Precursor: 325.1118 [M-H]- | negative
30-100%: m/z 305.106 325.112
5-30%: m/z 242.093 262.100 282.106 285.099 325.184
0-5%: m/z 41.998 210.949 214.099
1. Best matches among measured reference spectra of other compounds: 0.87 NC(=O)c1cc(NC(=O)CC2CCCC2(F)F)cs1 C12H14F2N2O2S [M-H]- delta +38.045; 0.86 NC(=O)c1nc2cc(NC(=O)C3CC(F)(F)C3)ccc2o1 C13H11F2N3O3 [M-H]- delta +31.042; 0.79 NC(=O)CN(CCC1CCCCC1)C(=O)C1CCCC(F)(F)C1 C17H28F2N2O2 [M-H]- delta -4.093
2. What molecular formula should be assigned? C14H16F2N4O3
3. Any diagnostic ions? 41.998 = cyanate
4. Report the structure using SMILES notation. c1(NC(=O)C(N)CC(F)F)ccc(C2CC(=O)NC(=O)N2)cc1
5. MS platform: Orbitrap ID-X
6. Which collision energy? 20% (normalized)
